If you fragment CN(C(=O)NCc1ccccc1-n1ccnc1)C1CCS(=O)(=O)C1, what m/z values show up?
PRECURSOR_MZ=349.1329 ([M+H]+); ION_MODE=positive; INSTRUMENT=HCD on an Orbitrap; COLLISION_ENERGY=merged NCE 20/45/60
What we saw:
strong (>30%): 157.076 [C10H9N2+] 200.082 [C11H10N3O+] 349.132 [C16H21N4O3S+]
medium (5-30%): 70.065 [C4H8N+] 130.065 156.068
weak (<5%): 55.054 [C4H7+] 103.054 150.059 [C5H12NO2S+]
